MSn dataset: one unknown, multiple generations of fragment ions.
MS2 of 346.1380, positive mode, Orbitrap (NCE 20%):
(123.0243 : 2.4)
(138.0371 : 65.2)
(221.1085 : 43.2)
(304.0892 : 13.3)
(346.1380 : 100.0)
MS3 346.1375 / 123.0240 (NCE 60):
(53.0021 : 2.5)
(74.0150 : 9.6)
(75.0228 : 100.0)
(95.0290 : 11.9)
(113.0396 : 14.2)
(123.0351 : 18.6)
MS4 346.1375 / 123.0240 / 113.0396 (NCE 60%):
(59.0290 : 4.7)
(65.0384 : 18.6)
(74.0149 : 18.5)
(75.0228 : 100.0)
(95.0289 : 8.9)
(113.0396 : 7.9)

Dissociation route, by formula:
C18H21FN3OS+, minus C11H17N3S gives C7H4FO+
Question: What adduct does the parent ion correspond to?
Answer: [M+H]+
Question: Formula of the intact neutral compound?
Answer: C18H20FN3OS
Question: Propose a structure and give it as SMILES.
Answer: O=C(c1ccc(F)cc1)N1CCN(Cc2nc(C3CC3)cs2)CC1
